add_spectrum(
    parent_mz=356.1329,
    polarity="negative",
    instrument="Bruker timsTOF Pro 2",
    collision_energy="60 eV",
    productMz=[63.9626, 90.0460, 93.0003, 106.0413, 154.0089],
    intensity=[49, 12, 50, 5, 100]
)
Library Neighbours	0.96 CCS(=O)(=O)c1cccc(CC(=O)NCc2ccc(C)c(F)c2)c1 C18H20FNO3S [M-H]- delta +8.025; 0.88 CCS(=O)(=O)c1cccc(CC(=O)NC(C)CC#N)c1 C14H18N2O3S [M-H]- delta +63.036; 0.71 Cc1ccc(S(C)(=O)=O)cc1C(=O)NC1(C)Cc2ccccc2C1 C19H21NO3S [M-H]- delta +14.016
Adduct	[M-H]-
Candidate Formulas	C20H23NO3S (+0.9 ppm), C13H29ClN3O2PS (-1.4 ppm), C11H22F2N5O4P (+6.8 ppm), C10H18F3N7O4 (+8.2 ppm); 67 CHNOPSFCl formulas within 10 ppm
Formula	C20H23NO3S
Fragments	154.0089 C7H6O2S-; 93.0003 C2H5O2S-; 90.0460 C7H6-; 63.9626 O2S-
Smiles	c1ccc(CC(=O)NCc2ccc(C3CC3)cc2)cc1S(=O)(=O)CC
